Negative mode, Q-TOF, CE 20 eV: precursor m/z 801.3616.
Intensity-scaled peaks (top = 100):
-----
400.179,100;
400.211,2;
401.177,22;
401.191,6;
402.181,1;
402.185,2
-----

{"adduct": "[2M-H]-", "neutral_mass": "401.1852", "formula": "C23H23N5O2", "fragments": "400.179 C23H22N5O2-"}
